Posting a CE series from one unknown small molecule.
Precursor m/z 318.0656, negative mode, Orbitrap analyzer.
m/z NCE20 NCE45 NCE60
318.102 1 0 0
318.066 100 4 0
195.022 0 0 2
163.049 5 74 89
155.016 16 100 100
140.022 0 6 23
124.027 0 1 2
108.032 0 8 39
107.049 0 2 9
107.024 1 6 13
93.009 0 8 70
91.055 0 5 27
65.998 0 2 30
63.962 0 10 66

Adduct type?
[M-H]-
Formula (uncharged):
C13H13N5O3S
Connectivity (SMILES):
Cc1ccc(S(=O)(=O)Nc2nc3nc(C)cc(=O)n3[nH]2)cc1
